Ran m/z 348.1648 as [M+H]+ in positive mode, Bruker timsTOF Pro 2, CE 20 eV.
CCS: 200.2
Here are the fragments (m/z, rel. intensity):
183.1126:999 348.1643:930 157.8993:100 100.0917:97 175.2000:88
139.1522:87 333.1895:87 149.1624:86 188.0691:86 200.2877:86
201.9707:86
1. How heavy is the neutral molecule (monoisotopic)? 347.1569
2. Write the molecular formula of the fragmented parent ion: C14H21F3N5O2+
3. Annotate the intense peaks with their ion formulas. 183.1126 C9H15N2O2+
4. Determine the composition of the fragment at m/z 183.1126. C9H15N2O2+
5. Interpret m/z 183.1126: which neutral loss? C5H6F3N3
6. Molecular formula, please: C14H20F3N5O2
7. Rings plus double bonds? 6
8. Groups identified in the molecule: amide; urea; piperidine; pyrazole; trifluoromethyl
9. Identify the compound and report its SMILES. N(C(=O)NCC1CCN(C(C)=O)CC1)c1cn(C)nc1C(F)(F)F
